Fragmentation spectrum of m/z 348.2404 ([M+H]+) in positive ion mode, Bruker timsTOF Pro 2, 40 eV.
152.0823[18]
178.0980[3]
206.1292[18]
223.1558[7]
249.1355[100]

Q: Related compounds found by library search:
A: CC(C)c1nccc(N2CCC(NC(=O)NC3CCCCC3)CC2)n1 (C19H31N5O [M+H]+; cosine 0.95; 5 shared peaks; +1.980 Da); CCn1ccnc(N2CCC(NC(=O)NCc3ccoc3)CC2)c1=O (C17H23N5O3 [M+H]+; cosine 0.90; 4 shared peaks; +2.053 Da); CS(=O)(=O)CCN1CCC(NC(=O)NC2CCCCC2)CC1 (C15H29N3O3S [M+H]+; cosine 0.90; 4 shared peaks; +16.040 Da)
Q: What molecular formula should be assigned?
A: C18H29N5O2
Q: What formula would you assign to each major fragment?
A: 249.1355 C12H17N4O2+; 223.1558 C11H19N4O+; 206.1292 C11H16N3O+; 152.0823 C7H10N3O+
Q: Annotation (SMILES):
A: COc1nc(C)cc(N2CCC(NC(=O)NC3CCCCC3)CC2)n1
Q: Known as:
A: 1-cyclohexyl-3-[1-(2-methoxy-6-methylpyrimidin-4-yl)piperidin-4-yl]urea
